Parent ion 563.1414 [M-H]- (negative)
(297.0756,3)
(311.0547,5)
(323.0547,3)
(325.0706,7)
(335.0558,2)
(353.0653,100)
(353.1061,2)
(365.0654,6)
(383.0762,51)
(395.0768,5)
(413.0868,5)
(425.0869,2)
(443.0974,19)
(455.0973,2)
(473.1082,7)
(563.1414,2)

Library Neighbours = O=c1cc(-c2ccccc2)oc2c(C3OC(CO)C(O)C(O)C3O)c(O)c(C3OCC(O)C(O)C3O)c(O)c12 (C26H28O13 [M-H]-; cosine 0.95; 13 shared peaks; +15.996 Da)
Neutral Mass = 564.1479
Candidate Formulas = C26H28O14 (+1.4 ppm), C27H27ClF2N2O7 (+2.1 ppm), C27H28Cl2F2N4O3 (-3.5 ppm), C21H31ClF5N4O2PS (-4.8 ppm); 382 CHNOPSFCl formulas within 5 ppm
Formula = C26H28O14
Neutral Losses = C6H12O6 (a hexose) to 383.0762
Np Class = Shikimates and Phenylpropanoids; Flavonoids
Smiles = O=c1cc(-c2ccc(O)cc2)oc2c(C3OCC(O)C(O)C3O)c(O)c(C3OC(CO)C(O)C(O)C3O)c(O)c12
Name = Vicenin 3
Reported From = Passiflora incarnata, Vitex polygama, Vitex lucens and 40 more
Instrument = Orbitrap ID-X
Collision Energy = NCE 45%
